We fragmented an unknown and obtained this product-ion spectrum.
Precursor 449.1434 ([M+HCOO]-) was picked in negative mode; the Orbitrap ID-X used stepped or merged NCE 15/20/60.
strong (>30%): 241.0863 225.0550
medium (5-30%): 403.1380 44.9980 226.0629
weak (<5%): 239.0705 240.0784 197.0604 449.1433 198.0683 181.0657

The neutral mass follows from [M+HCOO]- as 449.1434 - 44.9982 = 404.1452 Da.
Mass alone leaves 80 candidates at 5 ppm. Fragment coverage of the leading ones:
C25H22ClFN2 -0.9 ppm, 100%
C22H25FO4S -1.4 ppm, 100%
C18H16N10O2 -1.4 ppm, 100%
C21H24O8 -4.8 ppm, 100%
Tie-break: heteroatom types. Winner C21H24O8 (-4.8 ppm, RDBE 10); runner-up C18H16N10O2 needs more element kinds.
The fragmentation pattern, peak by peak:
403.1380 C21H23O8-, loss of formic acid from the adduct (CH2O2)
241.0863 C15H13O3-, loss of C7H12O7
226.0629 C14H10O3-, loss of C8H15O7
225.0550 C14H9O3-, loss of C8H16O7
44.9980 CHO2-, loss of C21H24O8
Substructures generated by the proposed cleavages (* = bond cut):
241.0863 *Oc1ccc(C=Cc2cc(O)cc(OC)c2)cc1
226.0629 *Oc1ccc(C=Cc2cc(O)cc(O*)c2)cc1
225.0550 *Oc1ccc(C=Cc2cc(O)cc(O*)c2)cc1
NP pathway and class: Shikimates and Phenylpropanoids > Stilbenoids > Monomeric stilbenes
Everything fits Pinostilbenoside, C21H24O8, SMILES COc1cc(O)cc(C=Cc2ccc(OC3OC(CO)C(O)C(O)C3O)cc2)c1.
